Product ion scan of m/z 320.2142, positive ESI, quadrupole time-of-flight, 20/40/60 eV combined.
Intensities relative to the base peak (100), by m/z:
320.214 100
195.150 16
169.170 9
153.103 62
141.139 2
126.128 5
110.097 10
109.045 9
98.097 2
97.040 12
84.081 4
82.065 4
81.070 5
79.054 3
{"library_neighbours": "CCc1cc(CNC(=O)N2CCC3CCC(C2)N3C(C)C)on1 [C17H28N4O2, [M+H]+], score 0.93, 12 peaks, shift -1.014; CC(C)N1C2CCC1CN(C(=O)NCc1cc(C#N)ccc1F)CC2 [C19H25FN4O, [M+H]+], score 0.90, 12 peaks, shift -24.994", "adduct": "[M+H]+", "neutral_mass": "319.2060", "formula": "C18H26FN3O", "fragments": "195.150 C11H19N2O+; 153.103 C8H13N2O+; 97.040 C4H5N2O+", "diagnostic_ions": "109.045 = fluorobenzyl", "smiles": "CC(C)N1C2CCC1CN(C(=O)NCc1cccc(F)c1)CC2"}
